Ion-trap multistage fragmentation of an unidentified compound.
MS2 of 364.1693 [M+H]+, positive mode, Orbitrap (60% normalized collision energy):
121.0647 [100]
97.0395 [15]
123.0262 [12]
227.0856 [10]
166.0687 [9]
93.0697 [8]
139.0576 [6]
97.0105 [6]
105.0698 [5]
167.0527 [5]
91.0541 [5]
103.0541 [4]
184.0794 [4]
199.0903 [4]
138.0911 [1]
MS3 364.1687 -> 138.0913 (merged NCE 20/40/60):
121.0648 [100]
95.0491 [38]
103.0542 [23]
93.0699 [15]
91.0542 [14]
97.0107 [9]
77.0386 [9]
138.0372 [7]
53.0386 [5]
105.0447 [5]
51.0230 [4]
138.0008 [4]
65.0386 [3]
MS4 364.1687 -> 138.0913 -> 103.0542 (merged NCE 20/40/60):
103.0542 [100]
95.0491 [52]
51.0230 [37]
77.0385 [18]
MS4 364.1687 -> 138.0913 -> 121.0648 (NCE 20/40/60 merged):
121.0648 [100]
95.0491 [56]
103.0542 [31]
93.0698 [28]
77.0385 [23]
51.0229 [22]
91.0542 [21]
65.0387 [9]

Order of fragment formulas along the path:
C18H26N3O3S+ -(C10H14N2O2S)-> C8H12NO+ -(H5NO)-> C8H7+
C18H26N3O3S+ -(C10H14N2O2S)-> C8H12NO+ -(H3N)-> C8H9O+
Identify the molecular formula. C18H25N3O3S
Name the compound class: Biotin and derivatives
Which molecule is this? Biotinyl tyramide
Candidate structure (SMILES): O=C(CCCCC1SCC2NC(=O)NC21)NCCc1ccc(O)cc1
